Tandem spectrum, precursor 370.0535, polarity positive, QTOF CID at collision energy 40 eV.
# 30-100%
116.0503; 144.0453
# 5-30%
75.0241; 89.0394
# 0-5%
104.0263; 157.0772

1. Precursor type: [M+H]+
2. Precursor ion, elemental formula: C17H13ClN5OS+
3. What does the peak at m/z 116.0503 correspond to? C8H6N+
4. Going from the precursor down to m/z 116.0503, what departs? C9H7ClN4OS
5. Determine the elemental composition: C17H12ClN5OS
6. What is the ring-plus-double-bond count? 14
7. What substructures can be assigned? amide, benzene ring, thiazole, aryl chloride
8. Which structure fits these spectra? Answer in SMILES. CN(C(=O)c1cccc(-n2ccnn2)c1)c1nc2ccc(Cl)cc2s1
